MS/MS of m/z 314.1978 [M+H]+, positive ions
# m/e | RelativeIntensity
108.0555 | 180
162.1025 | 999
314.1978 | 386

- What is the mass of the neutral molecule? 313.1903
- Formulas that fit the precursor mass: C17H23N5O (+0.8 ppm), C13H28FNO6 (+1.5 ppm), C17H31NS2 (+2.3 ppm), C14H24FN5O2 (-2.8 ppm), C9H27N7O3S (+2.9 ppm); 8 CHNOPSFCl formulas within 5 ppm
- MolecularFormula: C17H23N5O
- For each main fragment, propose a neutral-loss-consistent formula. 162.1025 C9H12N3+, 108.0555 C5H6N3+
- Inferred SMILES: CC(C)(C)c1ccc(OCC2CCN(c3cnccn3)C2)nn1
- MS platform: Orbitrap ID-X
- Energy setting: NCE 20
